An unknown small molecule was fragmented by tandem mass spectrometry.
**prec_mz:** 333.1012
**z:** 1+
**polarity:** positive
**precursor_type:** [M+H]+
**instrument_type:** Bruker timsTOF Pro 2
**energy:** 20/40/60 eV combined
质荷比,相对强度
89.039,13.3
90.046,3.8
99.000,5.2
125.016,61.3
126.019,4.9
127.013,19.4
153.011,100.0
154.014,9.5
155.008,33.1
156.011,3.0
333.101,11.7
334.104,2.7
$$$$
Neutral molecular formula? C17H17ClN2O3
Resolved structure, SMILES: COC(=O)CN(C(=O)c1cc(C)cc(Cl)c1)c1cccc(C)n1
